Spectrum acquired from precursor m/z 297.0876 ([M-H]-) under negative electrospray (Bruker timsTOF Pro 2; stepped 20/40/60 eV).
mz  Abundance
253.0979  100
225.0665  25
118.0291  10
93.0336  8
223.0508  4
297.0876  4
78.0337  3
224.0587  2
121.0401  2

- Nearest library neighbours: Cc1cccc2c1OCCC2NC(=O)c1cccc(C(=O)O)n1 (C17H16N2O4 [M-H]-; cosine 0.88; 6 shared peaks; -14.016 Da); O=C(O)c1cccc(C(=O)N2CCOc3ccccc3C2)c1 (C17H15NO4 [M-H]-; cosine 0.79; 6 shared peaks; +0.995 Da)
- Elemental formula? C16H14N2O4
- Candidate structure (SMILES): O=C(NC1CCOc2ccccc21)c1ccc(C(=O)O)nc1
